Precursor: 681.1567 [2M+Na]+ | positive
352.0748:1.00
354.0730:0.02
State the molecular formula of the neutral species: C16H15N3O3S
What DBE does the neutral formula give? 11
Instrument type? Bruker timsTOF Pro 2
Energy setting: 20 eV
CCS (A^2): 253.2
